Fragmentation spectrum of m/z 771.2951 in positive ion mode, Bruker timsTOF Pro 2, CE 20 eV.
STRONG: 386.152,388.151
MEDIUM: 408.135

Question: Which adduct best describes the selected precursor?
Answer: [2M+H]+
Question: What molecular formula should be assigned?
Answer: C22H24ClNO3
Question: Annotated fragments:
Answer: 386.152 C22H25ClNO3+
